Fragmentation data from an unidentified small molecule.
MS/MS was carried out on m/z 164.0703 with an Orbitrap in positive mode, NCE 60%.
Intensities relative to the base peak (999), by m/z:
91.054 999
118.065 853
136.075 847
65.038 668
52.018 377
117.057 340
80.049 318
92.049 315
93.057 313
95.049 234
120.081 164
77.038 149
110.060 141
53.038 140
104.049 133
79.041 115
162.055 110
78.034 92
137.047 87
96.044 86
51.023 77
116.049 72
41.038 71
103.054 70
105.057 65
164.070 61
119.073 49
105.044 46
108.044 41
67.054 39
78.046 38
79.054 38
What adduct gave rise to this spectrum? [M+H]+
What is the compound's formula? C9H9NO2
Compound: 5-cyclopropylnicotinic acid
SMILES: O=C(O)c1cncc(C2CC2)c1
